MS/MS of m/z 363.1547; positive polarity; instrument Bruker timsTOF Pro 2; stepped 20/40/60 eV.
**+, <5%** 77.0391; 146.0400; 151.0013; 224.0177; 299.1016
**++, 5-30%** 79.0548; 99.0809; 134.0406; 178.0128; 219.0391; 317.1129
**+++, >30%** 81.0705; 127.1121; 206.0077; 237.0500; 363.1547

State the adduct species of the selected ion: [M+H]+. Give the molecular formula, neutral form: C19H23FN2O2S. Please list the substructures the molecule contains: amide; benzene ring; thiazole; aryl fluoride. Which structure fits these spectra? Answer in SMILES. CCOC1CC(N(C)C(=O)c2csc(-c3ccccc3F)n2)C1(C)C.
